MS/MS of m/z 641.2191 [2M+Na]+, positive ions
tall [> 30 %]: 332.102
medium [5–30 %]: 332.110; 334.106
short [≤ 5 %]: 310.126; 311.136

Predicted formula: C14H19N3O3S. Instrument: Bruker timsTOF Pro 2. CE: 20 eV. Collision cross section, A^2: 234.1.
